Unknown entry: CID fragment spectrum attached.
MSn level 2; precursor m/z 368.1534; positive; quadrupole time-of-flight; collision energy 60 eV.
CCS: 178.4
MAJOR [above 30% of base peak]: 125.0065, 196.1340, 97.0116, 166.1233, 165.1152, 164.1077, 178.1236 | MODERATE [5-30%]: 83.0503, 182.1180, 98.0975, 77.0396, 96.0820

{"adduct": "[M+H]+", "formula": "C18H25NO5S", "smiles": "O=C(N1CCCC(CO)C1)C1(S(=O)(=O)c2ccccc2)CCOCC1"}
